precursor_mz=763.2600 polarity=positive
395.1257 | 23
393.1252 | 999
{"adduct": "[2M+Na]+", "formula": "C20H22N2O3S", "precursor_ion": "C40H44N4NaO6S2+", "instrument": "Bruker timsTOF Pro 2", "collision_energy": "40 eV", "ccs": "271.8"}
